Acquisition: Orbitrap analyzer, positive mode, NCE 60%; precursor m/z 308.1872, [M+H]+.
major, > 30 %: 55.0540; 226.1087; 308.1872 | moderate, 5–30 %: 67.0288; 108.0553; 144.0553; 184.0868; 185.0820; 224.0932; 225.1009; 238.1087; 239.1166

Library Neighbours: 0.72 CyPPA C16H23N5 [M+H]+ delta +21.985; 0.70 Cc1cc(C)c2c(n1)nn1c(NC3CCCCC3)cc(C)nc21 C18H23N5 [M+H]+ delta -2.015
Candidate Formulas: C18H21N5 (+0.7 ppm), C10H22F5N5 (+1.3 ppm), C14H26FNO5 (+1.4 ppm), C10H25N7O2S (+2.9 ppm), C15H22FN5O (-3.0 ppm); 6 CHNOPSFCl formulas within 5 ppm
Formula: C18H21N5
Smiles: n12nc(-c3ccccc3)nc1nc(C)cc2N1CCCCC1C
Name: 2-METHYL-1-{5-METHYL-2-PHENYL-[1,2,4]TRIAZOLO[1,5-A]PYRIMIDIN-7-YL}PIPERIDINE
